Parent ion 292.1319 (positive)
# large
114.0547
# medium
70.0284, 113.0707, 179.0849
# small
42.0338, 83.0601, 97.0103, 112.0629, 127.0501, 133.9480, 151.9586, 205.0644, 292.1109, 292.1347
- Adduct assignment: [M+H]+
- Best-fit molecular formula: C11H21N3O4S
- Please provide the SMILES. CCS(=O)(=O)N1CCN(C(=O)N2CCOCC2)CC1
- What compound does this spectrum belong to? 4-[4-(ethanesulfonyl)piperazine-1-carbonyl]morpholine
- Instrument: Orbitrap ID-X
- Which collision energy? NCE 30%
